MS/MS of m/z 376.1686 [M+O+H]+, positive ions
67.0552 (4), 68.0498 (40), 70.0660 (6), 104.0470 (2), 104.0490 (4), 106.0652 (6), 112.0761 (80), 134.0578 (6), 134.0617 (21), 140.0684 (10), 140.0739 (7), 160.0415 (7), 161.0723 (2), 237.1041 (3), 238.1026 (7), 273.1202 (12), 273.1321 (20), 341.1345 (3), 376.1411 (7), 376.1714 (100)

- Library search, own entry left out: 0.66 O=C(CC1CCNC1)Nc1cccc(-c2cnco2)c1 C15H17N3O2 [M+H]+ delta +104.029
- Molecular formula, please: C19H25N3O2S
- Assigned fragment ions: 134.0617 C8H8NO+, 112.0761 C6H10NO+, 68.0498 C4H6N+
- Which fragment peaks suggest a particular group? 70.0660 = pyrrolinium (proline/pyrrolidine immonium)
- Key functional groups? amide, secondary amine, thioether, benzene ring, pyrrolidine
- Best-matching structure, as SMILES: Cc1c(NC(=O)C2CC3CCC2N3)cccc1C(=O)N1CCSCC1
- Instrument: Bruker timsTOF Pro 2
- Which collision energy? stepped 20/40/60 eV
- CCS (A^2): 202.7
